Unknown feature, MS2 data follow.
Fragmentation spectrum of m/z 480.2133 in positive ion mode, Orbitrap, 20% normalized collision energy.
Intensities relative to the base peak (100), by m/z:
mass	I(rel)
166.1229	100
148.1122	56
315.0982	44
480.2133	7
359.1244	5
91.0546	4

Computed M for [M+H]+: 480.2133 - 1.0073 = 479.2060
formula_candidates=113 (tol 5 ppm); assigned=C26H29N3O6; error=+0.8 ppm; rdbe=14
The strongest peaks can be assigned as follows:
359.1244 C18H19N2O6+, loss of C8H11N
315.0982 C16H15N2O5+, loss of C10H15NO
166.1229 C10H16NO+, loss of C16H14N2O5
148.1122 C10H14N+, loss of C16H16N2O6
91.0546 C7H7+, loss of C19H23N3O6; benzyl/tropylium
Pieces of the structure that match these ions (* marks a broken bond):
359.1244 *CCOC(=O)C1=C(C)NC(C)=C(C(=O)OC)C1c1cccc([N+](=O)[O-])c1
315.0982 *C(=O)C1=C(C)NC(C)=C(C(=O)OC)C1c1cccc([N+](=O)[O-])c1
166.1229 *OCCN(C)Cc1ccccc1
148.1122 *CCN(C)Cc1ccccc1
Confirmed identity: Nicardipine, C26H29N3O6, COC(=O)C1=C(C)NC(C)=C(C(=O)OCCN(C)Cc2ccccc2)C1c1cccc([N+](=O)[O-])c1
